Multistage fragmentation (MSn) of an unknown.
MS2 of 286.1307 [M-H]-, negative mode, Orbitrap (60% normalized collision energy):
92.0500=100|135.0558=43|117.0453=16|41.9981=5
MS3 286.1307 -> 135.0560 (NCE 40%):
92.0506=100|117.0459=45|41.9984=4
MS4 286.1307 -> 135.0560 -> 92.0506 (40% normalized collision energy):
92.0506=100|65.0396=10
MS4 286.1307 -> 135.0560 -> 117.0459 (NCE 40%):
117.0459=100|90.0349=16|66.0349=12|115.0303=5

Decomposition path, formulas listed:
C14H16N5O2- -(C7H9N3O)-> C7H7N2O- -(CHNO)-> C6H6N-
C14H16N5O2- -(C7H9N3O)-> C7H7N2O- -(H2O)-> C7H5N2-
Best-fit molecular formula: C14H17N5O2
Deduced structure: Cc1cc(CNC(=O)Nc2ccc(C(N)=O)cc2)n(C)n1
